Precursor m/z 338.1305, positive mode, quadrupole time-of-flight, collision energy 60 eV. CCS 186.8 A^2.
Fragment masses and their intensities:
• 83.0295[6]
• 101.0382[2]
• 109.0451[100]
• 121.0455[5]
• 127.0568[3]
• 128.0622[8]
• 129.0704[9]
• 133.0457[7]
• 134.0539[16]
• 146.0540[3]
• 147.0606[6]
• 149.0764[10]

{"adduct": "[M+H]+", "formula": "C19H16FN3O2", "smiles": "N#Cc1cccc(NC(=O)C(=O)N2CCC(c3cccc(F)c3)C2)c1"}
